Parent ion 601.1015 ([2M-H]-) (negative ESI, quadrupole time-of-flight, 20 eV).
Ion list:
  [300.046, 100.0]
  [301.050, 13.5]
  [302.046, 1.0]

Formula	C13H16ClNO3S
